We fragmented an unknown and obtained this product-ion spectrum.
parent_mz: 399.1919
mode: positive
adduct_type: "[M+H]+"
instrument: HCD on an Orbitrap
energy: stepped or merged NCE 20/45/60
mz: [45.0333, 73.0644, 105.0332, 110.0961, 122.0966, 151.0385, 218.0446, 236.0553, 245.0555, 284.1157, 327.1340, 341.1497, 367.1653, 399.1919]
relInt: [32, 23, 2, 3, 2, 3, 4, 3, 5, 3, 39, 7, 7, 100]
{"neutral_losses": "CH4O (methanol) to 367.1653", "formula": "C22H26N2O5", "smiles": "COCCCn1c(C2CCCCC2)nc2oc3cc(OC)ccc3c(=O)c2c1=O"}
